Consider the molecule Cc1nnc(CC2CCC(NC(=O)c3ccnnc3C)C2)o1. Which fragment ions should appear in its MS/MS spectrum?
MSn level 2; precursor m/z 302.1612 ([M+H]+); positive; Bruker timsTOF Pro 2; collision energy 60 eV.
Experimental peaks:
65.039: 0.09 "C5H5+" / 66.034: 0.19 "C4H4N+" / 67.055: 0.14 "C5H7+" / 68.050: 0.11 "C4H6N+" / 78.034: 0.07 "C5H4N+" / 79.055: 0.15 "C6H7+" / 81.070: 0.13 "C6H9+" / 93.045: 0.96 "C5H5N2+" / 95.061: 0.96 "C5H7N2+" / 96.045: 0.10 "C5H6NO+" / 99.056: 0.33 "C4H7N2O+" / 110.072: 0.13 "C5H8N3+" / 111.056: 0.16 "C5H7N2O+" / 121.040: 1.00 "C6H5N2O+" / 123.056: 0.22 "C6H7N2O+" / 138.066: 0.28 "C6H8N3O+"
